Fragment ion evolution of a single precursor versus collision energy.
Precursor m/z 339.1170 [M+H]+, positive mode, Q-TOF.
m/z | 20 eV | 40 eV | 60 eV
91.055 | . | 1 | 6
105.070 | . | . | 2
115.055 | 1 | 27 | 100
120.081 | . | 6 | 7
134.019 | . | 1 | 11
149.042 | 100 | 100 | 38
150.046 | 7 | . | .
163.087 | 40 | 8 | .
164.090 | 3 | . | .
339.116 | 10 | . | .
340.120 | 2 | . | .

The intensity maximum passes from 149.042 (C9H9S+) at low energy to 115.055 (C9H7+) at high energy.
fragments: 163.087 C9H11N2O+; 149.042 C9H9S+; 134.019 C8H6S+; 115.055 C9H7+
formula: C19H18N2O2S
smiles: O=C1NCCc2ccc(NC(=O)C3SCCc4ccccc43)cc21
